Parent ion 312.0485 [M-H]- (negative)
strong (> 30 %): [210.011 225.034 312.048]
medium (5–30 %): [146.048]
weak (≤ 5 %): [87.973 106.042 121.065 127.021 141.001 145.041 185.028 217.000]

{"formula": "C12H15N3O3S2", "groups": "methoxy; sulfonamide; benzene ring", "smiles": "n1nc(NS(=O)(=O)c2ccc(OC)cc2C)sc1CC", "instrument": "Bruker timsTOF Pro 2", "collision_energy": "stepped 20/40/60 eV", "ccs": "259.6"}
